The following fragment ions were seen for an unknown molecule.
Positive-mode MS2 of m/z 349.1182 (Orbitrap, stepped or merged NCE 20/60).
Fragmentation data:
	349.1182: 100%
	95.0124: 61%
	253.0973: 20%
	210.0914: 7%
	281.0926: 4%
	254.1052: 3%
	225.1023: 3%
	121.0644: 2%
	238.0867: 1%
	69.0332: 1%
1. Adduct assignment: [M+H]+
2. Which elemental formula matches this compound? C20H16N2O4
3. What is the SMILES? c1(C)cc(C)c2oc(-c3cc(NC(=O)c4ccco4)ccc3O)nc2c1
